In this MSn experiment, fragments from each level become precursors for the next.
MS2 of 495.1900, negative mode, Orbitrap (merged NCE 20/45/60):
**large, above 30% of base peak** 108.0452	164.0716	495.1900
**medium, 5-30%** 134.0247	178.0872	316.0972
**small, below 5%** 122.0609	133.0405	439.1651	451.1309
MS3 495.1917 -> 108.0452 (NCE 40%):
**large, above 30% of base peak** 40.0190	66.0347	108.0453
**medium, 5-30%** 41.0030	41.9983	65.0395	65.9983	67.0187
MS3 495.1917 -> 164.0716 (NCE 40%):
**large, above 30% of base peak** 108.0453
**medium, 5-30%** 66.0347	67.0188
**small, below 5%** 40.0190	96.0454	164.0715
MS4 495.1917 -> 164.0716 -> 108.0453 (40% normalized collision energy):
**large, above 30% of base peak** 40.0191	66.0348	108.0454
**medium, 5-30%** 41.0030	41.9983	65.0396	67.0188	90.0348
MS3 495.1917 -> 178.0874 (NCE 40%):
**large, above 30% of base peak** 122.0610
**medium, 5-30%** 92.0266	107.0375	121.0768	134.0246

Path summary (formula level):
C25H28ClN6O3- -(C19H22ClN5O2)-> C6H6NO-
C25H28ClN6O3- -(C16H18ClN5O)-> C9H10NO2- -(C3H4O)-> C6H6NO-
Q: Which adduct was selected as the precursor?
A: [M-H]-
Q: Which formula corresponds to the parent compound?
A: C25H29ClN6O3
Q: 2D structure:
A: CCC(=O)Nc1cccc(Oc2nc(Nc3ccc(N4CCN(C)CC4)cc3OC)ncc2Cl)c1
